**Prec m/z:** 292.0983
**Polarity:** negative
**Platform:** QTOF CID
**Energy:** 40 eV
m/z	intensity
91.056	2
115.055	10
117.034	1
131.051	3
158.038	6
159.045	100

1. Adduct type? [M-H]-
2. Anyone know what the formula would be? C18H15NO3
3. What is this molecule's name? 7-methyl-N-(4-methylphenyl)-4-oxo-4H-chromene-2-carboxamide
4. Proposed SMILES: Cc1ccc(NC(=O)c2cc(=O)c3ccc(C)cc3o2)cc1
